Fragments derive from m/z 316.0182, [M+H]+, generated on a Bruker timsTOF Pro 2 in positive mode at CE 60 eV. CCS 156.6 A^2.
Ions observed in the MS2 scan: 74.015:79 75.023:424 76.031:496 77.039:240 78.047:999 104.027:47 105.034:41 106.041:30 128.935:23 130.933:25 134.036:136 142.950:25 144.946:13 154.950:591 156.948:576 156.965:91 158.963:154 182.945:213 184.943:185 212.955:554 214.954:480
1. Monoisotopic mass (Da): 315.0106
2. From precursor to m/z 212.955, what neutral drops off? C4H9NO2
3. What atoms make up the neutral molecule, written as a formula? C12H14BrNO4
4. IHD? 6
5. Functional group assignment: carboxylic acid, tertiary amine, benzene ring, aryl bromide
6. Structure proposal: c12cc(CN(C)C(C)C(=O)O)c(Br)cc1OCO2
